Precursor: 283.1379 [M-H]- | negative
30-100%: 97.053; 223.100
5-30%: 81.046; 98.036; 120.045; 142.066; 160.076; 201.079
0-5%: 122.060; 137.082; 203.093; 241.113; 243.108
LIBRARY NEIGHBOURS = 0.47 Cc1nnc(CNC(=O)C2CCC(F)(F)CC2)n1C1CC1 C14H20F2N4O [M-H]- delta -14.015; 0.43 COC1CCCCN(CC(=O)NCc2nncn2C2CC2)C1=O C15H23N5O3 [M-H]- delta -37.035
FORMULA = C13H18F2N4O
SMILES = O=C(NCc1nncn1C1CC1)C1CCCC(F)(F)C1
INSTRUMENT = Bruker timsTOF Pro 2
COLLISION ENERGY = 40 eV
CCS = 166.4
